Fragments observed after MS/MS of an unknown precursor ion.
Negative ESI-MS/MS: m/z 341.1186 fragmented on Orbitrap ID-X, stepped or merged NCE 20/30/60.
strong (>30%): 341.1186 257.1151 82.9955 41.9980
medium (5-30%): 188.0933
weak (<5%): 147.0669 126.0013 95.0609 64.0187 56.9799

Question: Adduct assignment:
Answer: [M-H]-
Question: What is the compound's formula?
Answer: C16H18N6OS
Question: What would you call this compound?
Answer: N-(2-((6-(3,5-dimethyl-1H-pyrazol-1-yl)pyridazin-3-yl)amino)ethyl)thiophene-2-carboxamide
Question: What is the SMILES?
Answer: Cc1cc(C)n(-c2ccc(NCCNC(=O)c3cccs3)nn2)n1
